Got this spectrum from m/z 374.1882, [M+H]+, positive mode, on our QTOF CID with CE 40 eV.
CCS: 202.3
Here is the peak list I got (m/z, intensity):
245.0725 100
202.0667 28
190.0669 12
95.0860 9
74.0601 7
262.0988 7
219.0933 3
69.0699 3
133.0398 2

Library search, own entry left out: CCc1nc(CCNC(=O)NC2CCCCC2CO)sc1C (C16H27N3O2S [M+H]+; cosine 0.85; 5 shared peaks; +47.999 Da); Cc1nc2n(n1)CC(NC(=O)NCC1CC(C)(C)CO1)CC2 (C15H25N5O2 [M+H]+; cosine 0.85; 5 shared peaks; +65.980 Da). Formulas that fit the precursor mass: C13H30ClFN5O2P (-0.1 ppm), C20H24FN3O3 (+2.0 ppm), C11H28ClN7O5 (-8.4 ppm); 68 CHNOPSFCl formulas within 10 ppm. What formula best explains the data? C20H24FN3O3. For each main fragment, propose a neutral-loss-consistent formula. 245.0725 C13H10FN2O2+, 202.0667 C12H9FNO+, 190.0669 C11H9FNO+. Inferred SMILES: CC1(C)CC(NC(=O)NCc2ccc(Oc3ccc(F)cc3)nc2)CCO1.
